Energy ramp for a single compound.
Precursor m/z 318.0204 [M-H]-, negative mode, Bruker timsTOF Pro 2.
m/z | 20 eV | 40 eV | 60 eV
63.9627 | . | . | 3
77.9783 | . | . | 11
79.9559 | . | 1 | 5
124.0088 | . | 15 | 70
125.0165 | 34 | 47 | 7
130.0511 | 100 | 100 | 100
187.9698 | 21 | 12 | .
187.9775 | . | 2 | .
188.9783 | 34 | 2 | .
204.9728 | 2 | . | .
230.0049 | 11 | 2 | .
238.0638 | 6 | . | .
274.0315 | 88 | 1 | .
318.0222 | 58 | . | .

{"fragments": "274.0315 C11H13ClNO3S-, 230.0049 C9H9ClNO2S-, 188.9783 C7H6ClO2S-, 187.9698 C7H5ClO2S-, 130.0511 C5H8NO3-, 125.0165 C7H6Cl-, 124.0088 C2H6NO3S-, 77.9783 CH2O2S-", "formula": "C12H14ClNO5S", "smiles": "C1CN(S(=O)(=O)Cc2ccccc2Cl)C(C(=O)O)CO1"}
